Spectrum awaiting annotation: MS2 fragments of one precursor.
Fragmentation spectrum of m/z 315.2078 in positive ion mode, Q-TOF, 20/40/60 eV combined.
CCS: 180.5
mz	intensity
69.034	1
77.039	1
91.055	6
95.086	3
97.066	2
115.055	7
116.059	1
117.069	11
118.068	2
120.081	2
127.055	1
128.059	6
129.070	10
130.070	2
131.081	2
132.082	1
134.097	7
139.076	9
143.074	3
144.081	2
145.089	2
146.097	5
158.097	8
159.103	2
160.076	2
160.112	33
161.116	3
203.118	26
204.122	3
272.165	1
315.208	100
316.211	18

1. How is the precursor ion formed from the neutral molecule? [M+H]+
2. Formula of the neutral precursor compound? C19H26N2O2
3. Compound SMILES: C=C(C)C1OCCC1C(=O)NC1CCN(C)C1c1ccccc1
